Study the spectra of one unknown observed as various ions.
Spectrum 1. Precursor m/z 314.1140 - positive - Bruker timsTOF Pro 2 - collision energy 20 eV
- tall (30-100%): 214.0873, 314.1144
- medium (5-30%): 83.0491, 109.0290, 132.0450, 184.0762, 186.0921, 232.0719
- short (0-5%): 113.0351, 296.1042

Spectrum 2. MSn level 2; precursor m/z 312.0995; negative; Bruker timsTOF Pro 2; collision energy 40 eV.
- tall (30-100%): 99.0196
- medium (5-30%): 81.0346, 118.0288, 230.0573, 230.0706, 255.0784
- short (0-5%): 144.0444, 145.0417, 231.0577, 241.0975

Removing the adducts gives 313.1067 from 314.1140 as [M+H]+; 313.1068 from 312.0995 as [M-H]-.
- Neutral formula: C16H15N3O4
- Peak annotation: from the [M+H]+ precursor, 232.0719 C11H10N3O3+, 214.0873 C13H12NO2+, 186.0921 C12H12NO+, 132.0450 C8H6NO+, 83.0491 C5H7O+
- 2D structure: N1CC(=O)N(Cc2cccc(NC(=O)c3occc3C)c2)C1=O
